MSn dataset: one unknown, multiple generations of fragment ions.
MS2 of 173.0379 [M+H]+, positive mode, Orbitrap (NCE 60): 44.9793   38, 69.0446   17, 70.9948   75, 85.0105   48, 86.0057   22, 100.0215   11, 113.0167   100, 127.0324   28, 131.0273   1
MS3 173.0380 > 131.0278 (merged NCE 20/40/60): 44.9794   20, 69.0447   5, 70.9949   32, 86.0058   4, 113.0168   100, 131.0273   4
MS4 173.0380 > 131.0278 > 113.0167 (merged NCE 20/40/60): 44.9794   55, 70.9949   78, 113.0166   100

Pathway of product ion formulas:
C6H9N2O2S+ -(C2H2O)-> C4H7N2OS+ -(H2O)-> C4H5N2S+
Molecular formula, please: C6H8N2O2S
Please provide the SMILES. C(CC(=O)O)c1csc(N)n1
